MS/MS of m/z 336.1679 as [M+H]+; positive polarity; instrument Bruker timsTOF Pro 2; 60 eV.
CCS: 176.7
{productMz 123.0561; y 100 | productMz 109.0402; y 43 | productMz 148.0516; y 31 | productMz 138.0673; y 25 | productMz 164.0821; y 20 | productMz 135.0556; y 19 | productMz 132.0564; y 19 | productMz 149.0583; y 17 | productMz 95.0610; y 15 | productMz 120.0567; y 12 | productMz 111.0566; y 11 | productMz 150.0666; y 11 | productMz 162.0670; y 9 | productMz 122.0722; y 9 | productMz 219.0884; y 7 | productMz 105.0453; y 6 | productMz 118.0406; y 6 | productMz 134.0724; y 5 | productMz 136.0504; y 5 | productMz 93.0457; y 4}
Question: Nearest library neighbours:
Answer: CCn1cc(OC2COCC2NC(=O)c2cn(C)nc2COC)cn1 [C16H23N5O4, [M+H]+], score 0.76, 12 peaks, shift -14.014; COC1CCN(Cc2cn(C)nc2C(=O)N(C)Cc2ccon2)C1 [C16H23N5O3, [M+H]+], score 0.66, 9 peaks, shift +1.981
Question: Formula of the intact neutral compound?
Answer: C15H21N5O4
Question: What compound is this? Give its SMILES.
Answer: COCc1nn(C)cc1C(=O)NC1COCC1Oc1cnn(C)c1
